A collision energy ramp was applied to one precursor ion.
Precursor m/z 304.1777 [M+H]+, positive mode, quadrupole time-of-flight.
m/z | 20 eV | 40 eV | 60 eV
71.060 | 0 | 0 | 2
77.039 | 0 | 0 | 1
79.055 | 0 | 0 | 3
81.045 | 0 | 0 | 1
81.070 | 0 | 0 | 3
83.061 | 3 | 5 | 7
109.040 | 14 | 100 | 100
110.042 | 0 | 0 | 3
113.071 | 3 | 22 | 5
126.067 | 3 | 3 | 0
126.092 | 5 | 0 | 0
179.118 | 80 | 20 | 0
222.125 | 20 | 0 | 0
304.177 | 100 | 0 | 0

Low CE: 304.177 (C15H22N5O2+) most intense. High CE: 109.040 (C5H5N2O+) most intense.
{"formula": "C15H21N5O2", "name": "N-[(1S,3R)-3-[(5-ethyl-1,3,4-oxadiazol-2-yl)methyl]cyclopentyl]-1-methyl-1H-pyrazole-5-carboxamide", "smiles": "CCc1nnc(CC2CCC(NC(=O)c3ccnn3C)C2)o1"}
